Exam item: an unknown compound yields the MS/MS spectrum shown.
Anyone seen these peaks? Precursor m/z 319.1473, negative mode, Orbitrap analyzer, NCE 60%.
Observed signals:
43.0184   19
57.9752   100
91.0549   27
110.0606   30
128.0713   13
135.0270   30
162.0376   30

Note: [M-H]- assumed; M = 319.1473 + 1.0073 = 320.1546 Da.
My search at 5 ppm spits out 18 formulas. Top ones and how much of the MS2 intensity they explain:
C10H21FN8OS +0.8 ppm, 95%
C12H25ClN6S -1.3 ppm, 63%
C15H23F3N2S +3.7 ppm, 75%
C17H24N2O2S -4.0 ppm, 100%
C13H20N8S +4.4 ppm, 75%
Since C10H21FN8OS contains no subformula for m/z 128.0713, and C17H24N2O2S yields C6H10NO2-, the latter is preferred.
C17H24N2O2S (-4.0 ppm, RDBE 7) gives the best fit to the product ions.
Working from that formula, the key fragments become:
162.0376 C9H8NS-, loss of C8H15NO2
128.0713 C6H10NO2-, loss of C11H13NS
110.0606 C6H8NO-, loss of C11H15NOS
91.0549 C7H7-, loss of C10H16N2O2S
57.9752 CNS-, loss of C16H23NO2
43.0184 C2H3O-, loss of C15H20N2OS
Annotated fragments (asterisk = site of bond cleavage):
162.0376 *C(=S)NCCc1ccccc1
128.0713 *OC(=O)C1CCN(*)CC1
110.0606 *C(=O)C1CCN(*)CC1
91.0549 *Cc1ccccc1
With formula C17H24N2O2S, the structure that explains the spectrum is S=C(NCCc1ccccc1)N1CCC(C(=O)OCC)CC1.
